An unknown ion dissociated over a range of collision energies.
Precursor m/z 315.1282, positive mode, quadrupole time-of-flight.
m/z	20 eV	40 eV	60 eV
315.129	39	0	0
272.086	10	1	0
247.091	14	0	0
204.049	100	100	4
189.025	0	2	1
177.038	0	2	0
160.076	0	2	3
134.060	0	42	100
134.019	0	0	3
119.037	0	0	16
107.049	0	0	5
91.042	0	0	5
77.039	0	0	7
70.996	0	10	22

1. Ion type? [M+H]+
2. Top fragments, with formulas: 247.091 C13H15N2OS+; 204.049 C11H10NOS+
3. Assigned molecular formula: C16H18N4OS
4. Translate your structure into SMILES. COc1cccc(-c2nc(CNCCn3cccn3)cs2)c1
